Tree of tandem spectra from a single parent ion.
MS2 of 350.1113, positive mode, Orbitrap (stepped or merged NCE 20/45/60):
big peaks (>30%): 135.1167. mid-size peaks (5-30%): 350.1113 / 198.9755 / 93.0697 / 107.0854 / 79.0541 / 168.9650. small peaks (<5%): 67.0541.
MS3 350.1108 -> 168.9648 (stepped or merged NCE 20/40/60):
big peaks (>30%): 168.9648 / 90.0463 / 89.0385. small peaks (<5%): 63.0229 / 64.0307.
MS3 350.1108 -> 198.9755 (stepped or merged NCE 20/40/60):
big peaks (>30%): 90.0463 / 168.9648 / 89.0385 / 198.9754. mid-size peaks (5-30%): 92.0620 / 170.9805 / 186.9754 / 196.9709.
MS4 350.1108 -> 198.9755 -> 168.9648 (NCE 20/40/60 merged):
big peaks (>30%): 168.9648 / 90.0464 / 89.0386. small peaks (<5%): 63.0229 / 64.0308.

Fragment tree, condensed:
C18H25BrNO+ -(C11H19NO)-> C7H6Br+
C18H25BrNO+ -(C10H17N)-> C8H8BrO+ -(CH2O)-> C7H6Br+
adduct	[M+H]+
formula	C18H24BrNO
smiles	C1C2CC3CC1CC(NCc1cc(Br)ccc1OC)(C2)C3
name	ABMA
